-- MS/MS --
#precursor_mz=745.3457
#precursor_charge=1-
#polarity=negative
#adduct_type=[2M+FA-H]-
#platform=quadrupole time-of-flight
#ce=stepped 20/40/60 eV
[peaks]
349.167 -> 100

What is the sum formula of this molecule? C20H22N4O2
